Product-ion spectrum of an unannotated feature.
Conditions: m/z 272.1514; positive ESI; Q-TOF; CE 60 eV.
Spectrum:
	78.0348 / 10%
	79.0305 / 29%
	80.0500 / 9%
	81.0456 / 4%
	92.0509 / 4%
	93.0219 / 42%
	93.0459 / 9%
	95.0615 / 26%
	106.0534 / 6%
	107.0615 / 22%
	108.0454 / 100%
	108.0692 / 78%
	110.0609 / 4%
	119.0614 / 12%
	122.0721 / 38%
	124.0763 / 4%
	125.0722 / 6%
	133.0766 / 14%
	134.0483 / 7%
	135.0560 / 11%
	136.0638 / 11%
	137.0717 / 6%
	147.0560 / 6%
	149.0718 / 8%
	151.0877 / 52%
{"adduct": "[M+H]+", "formula": "C14H17N5O", "groups": "methoxy, pyridine, piperazine", "name": "2-[4-(4-methoxypyridin-2-yl)piperazin-1-yl]pyrazine", "smiles": "c1(OC)ccnc(N2CCN(c3cnccn3)CC2)c1"}
